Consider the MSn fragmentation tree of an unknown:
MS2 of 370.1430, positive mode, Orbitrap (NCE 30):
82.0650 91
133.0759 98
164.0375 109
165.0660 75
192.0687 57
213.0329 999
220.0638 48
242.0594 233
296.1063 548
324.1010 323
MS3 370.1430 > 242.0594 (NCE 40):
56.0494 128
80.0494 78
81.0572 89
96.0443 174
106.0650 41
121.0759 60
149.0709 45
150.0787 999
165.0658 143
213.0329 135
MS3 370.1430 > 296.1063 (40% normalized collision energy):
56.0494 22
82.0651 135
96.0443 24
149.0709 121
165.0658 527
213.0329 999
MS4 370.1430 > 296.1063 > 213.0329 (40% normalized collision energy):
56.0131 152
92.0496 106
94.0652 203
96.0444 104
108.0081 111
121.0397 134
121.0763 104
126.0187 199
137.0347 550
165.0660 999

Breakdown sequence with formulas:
C16H24N3O5S+ -(C7H12O2)-> C9H12N3O3S+
C16H24N3O5S+ -(C3H6O2)-> C13H18N3O3S+ -(C5H9N)-> C8H9N2O3S+
{"adduct": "[M+H]+", "formula": "C16H23N3O5S", "smiles": "C(=O)(OCC)C1CCN(S(=O)(=O)c2cc3n(c2)CCCNC3=O)CC1", "name": "ETHYL 1-({1-OXO-1H,2H,3H,4H,5H-PYRROLO[1,2-A][1,4]DIAZEPIN-8-YL}SULFONYL)PIPERIDINE-4-CARBOXYLATE"}
